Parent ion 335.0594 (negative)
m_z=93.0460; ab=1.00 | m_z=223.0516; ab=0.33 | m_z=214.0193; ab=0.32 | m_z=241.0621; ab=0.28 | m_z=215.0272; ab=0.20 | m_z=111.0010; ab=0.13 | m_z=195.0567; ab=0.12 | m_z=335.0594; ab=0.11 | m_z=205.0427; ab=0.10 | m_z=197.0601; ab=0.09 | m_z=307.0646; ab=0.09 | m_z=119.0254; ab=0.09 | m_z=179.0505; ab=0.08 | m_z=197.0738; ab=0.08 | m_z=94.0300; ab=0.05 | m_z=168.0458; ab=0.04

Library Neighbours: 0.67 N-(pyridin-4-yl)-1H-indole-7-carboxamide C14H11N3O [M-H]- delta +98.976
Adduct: [M-H]-
Formula: C19H13ClN2O2
Precursor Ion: C19H12ClN2O2-
Fragments: 223.0516 C13H7N2O2-; 215.0272 C13H8ClO-; 214.0193 C13H7ClO-; 111.0010 C6H4Cl-; 93.0460 C5H5N2-
Smiles: O=C(Nc1ccncc1)c1ccccc1C(=O)c1ccc(Cl)cc1
Instrument: Orbitrap ID-X
Collision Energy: 45% (normalized)
